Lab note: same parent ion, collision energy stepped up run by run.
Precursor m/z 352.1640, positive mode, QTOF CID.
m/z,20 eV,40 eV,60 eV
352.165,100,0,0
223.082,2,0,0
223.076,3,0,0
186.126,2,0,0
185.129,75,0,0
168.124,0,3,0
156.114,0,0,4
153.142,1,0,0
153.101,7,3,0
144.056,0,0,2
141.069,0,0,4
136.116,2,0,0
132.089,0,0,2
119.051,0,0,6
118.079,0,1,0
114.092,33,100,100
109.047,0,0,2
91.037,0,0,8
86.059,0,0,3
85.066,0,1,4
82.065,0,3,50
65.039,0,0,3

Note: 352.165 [C18H23N3NaO3+] is the top peak at low CE, replaced by 114.092 [C6H12NO+] once the energy is high.
Adduct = [M+Na]+
Fragments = 185.129 C9H17N2O2+, 114.092 C6H12NO+, 82.065 C5H8N+
Formula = C18H23N3O3
Name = 2-(methoxymethyl)-N-methyl-1-[(5-phenyl-1,2-oxazol-3-yl)methyl]pyrrolidine-2-carboxamide
Smiles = CNC(=O)C1(COC)CCCN1Cc1cc(-c2ccccc2)on1
